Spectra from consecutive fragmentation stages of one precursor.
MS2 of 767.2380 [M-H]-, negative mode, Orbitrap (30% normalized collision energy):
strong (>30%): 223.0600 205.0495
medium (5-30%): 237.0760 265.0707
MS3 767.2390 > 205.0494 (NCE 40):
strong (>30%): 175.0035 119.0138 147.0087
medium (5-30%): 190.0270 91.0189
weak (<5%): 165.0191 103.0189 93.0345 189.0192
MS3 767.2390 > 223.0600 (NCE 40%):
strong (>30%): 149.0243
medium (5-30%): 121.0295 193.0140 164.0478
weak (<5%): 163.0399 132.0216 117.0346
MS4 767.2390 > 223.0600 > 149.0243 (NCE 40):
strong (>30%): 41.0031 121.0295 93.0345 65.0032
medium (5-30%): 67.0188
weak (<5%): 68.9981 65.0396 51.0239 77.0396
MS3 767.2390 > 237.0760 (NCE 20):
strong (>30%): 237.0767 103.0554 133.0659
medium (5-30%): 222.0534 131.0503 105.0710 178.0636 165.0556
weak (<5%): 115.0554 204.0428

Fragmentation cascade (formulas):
C35H43O19- -(C24H34O15)-> C11H9O4-
C35H43O19- -(C24H32O14)-> C11H11O5- -(C3H6O2)-> C8H5O3-
C35H43O19- -(C23H30O14)-> C12H13O5-
1. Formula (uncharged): C35H44O19
2. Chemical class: Phenylpropanoids and polyketides / Cinnamic acids and derivatives
3. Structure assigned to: Tenuifoliside C
4. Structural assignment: COc1cc(C=CC(=O)OCC2OC(OC3(CO)OC(CO)C(O)C3OC(=O)C=Cc3cc(OC)c(OC)c(OC)c3)C(O)C(O)C2O)cc(OC)c1O
